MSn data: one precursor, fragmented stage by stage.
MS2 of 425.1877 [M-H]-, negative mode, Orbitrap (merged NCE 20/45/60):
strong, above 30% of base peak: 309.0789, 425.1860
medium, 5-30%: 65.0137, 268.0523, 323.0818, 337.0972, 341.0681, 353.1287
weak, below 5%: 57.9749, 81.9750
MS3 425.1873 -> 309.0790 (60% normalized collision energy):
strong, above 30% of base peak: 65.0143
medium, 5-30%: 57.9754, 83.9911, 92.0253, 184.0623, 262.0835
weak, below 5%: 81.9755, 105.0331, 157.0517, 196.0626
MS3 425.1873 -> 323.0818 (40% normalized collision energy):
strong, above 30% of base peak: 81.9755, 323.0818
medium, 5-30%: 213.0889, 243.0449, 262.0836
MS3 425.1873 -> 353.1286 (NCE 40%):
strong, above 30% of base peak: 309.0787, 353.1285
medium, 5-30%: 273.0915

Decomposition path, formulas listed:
C20H25N8OS- -(C6H14O)-> C14H11N8S-
C20H25N8OS- -(C4H8O)-> C16H17N8S-
FORMULA: C20H26N8OS
CLASS: Organoheterocyclic compounds / Imidazopyrazines
SMILES: CCN(Cc1cc(Nc2nc(C)cn3c(-c4cn[nH]c4)cnc23)sn1)C(C)(C)CO
